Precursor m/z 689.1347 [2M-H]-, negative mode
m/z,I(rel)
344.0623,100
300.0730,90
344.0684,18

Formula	C14H19NO5S2
Smiles	COCC1(C2CCC2)CN(S(=O)(=O)c2csc(C(=O)O)c2)C1
Instrument	Bruker timsTOF Pro 2
Collision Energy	20 eV
Ccs	245.9
